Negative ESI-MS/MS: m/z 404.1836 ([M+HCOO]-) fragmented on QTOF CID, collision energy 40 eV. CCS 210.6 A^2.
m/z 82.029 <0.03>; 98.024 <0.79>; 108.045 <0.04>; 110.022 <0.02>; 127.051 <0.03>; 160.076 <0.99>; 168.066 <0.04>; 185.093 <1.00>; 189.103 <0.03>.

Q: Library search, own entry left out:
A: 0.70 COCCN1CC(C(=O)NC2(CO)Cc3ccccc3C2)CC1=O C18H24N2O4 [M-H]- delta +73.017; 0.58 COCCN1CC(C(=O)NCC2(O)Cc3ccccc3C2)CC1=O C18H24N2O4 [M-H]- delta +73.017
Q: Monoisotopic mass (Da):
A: 359.1845
Q: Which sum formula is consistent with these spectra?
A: C19H25N3O4
Q: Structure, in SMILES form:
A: COCCN1CC(C(=O)N2CC(C(N)=O)C(c3ccccc3)C2)CC1=O
